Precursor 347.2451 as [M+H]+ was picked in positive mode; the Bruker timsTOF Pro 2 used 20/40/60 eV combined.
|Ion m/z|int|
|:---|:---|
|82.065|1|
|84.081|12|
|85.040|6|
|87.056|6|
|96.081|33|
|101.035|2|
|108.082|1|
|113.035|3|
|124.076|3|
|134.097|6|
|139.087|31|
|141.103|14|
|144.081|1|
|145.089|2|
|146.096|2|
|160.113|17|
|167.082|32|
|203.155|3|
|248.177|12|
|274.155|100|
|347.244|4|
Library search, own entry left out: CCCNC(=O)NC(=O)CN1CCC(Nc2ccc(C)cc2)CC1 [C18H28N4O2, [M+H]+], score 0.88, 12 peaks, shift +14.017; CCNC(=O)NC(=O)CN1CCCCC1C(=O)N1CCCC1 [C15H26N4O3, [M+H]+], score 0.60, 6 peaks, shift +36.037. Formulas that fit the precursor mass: C12H30N10S (+0.8 ppm), C19H30N4O2 (+2.7 ppm), C14H31ClN8 (+5.2 ppm); 16 CHNOPSFCl formulas within 10 ppm. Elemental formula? C19H30N4O2. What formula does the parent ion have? C19H31N4O2+. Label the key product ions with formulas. 274.155 C15H20N3O2+; 167.082 C8H11N2O2+; 160.113 C11H14N+; 139.087 C7H11N2O+; 96.081 C6H10N+. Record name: 3-tert-butyl-1-(2-{4-[(4-methylphenyl)amino]piperidin-1-yl}acetyl)urea. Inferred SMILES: Cc1ccc(NC2CCN(CC(=O)NC(=O)NC(C)(C)C)CC2)cc1.
